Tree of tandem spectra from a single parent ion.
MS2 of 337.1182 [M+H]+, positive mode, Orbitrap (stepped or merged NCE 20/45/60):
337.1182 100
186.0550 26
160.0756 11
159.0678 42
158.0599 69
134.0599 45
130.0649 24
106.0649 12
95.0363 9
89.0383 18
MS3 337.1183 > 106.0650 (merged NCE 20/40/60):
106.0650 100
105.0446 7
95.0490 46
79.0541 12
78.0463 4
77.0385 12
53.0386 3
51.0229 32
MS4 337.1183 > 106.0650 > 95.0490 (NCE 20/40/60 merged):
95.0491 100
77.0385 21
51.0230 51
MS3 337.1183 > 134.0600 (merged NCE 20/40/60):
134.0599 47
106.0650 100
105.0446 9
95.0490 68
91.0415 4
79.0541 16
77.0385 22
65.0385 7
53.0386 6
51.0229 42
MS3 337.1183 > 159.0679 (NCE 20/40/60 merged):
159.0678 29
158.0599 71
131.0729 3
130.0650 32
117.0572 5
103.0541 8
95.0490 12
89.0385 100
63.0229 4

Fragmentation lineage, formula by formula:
C19H17N2O4+ -(C12H9NO4)-> C7H8N+
C19H17N2O4+ -(C11H9NO3)-> C8H8NO+
C19H17N2O4+ -(C9H8NO3)-> C10H9NO+
Determine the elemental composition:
C19H16N2O4
Can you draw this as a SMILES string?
Cn1c(=O)cc(C(=O)Nc2ccc3c(c2)OCCO3)c2ccccc21
So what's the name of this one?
CeMMEC13
